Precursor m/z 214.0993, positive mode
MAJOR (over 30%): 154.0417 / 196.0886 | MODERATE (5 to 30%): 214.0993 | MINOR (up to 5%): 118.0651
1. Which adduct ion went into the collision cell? [M+H]+
2. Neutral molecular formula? C11H16ClNO
3. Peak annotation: 196.0886 C11H15ClN+; 154.0417 C8H9ClN+; 118.0651 C8H8N+
4. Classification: Benzene and substituted derivatives / Halobenzenes
5. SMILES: CC(C)NCC(O)c1ccccc1Cl
6. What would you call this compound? Clorprenaline
7. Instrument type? Orbitrap ID-X
8. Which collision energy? 20% (normalized)
